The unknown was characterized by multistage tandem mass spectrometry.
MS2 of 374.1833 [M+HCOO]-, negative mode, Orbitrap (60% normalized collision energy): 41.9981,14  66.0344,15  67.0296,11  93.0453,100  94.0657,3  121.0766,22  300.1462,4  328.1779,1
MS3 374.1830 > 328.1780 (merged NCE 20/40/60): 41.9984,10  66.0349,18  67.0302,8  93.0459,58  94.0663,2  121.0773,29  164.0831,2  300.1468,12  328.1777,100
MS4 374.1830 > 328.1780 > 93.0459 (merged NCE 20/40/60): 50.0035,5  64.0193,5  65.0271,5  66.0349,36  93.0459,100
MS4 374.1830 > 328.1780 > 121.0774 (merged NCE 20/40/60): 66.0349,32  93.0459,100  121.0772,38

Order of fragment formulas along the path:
C18H24N5O4- -(CH2O2)-> C17H22N5O2- -(C12H17N3O2)-> C5H5N2-
C18H24N5O4- -(CH2O2)-> C17H22N5O2- -(C10H13N3O2)-> C7H9N2-
{"formula": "C17H23N5O2", "smiles": "C1C(Cn2cccn2)CC(NC(=O)c2[nH]ncc2C2CCC2)C1O"}
